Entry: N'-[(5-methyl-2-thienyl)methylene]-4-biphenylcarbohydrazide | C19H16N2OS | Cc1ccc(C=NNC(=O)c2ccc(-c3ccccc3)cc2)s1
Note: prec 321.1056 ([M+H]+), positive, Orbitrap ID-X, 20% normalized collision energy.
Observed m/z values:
<peaks>
    124.022	43 = C6H6NS+
    167.028	3 = C7H7N2OS+
    180.081	2 = C13H10N+
    181.065	46 = C13H9O+
    196.076	4 = C13H10NO+
    198.092	3 = C13H12NO+
    223.087	6 = C14H11N2O+
    321.106	100 = C19H17N2OS+
</peaks>
